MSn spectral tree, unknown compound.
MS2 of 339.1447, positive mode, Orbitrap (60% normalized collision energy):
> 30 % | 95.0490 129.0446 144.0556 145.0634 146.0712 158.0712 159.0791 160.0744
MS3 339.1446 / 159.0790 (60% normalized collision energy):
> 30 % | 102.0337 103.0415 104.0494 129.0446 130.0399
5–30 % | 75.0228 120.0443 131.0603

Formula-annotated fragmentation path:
C18H19N4O3+, minus C9H10NO3 gives C9H9N3+
adduct: [M+H]+
formula: C18H18N4O3
smiles: CCOc1ccccc1OCC(=O)NN=C1N=C(N)c2ccccc21
